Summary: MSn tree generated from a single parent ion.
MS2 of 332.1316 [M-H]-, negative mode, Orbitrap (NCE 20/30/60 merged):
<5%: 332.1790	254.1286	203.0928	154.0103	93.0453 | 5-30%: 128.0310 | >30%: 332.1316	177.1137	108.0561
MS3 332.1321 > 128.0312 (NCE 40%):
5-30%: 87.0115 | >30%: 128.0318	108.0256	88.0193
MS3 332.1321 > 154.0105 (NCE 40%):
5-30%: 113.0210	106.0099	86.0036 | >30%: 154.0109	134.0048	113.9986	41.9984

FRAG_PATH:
C16H16F2N5O- -(C10H12N4O)-> C6H4F2N-
C16H16F2N5O- -(C9H14N4)-> C7H2F2NO-
Q: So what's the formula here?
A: C16H17F2N5O
Q: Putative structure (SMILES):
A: Cc1ccc(N2CCN(C(=O)Nc3cc(F)cc(F)c3)CC2)nn1
